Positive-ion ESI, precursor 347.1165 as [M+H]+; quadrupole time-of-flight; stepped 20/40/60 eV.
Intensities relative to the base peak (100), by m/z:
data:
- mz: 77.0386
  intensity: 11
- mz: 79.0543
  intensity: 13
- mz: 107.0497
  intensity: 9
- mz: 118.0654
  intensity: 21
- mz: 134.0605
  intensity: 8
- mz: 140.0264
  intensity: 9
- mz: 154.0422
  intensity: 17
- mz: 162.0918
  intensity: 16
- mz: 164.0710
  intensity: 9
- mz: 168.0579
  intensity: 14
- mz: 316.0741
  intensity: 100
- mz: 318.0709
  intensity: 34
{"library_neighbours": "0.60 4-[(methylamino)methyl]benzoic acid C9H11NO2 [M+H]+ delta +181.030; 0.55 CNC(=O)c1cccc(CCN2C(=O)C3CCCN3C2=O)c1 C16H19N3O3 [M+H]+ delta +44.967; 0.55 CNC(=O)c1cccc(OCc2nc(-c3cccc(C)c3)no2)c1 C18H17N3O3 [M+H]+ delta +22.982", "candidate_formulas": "C9H12F6N8 (+0.9 ppm), C18H19ClN2O3 (+2.3 ppm), C12H21ClF2N2O5 (-4.3 ppm), C12H26O7S2 (-8.0 ppm), C11H24ClN2O6P (+9.2 ppm); 91 CHNOPSFCl formulas within 10 ppm", "formula": "C18H19ClN2O3", "neutral_losses": "CH5N (methylamine) to 316.0741", "diagnostic_ions": "77.0386 = phenyl", "smiles": "N(CC)(C(=O)COc1cccc(C(=O)NC)c1)c1ccccc1Cl"}
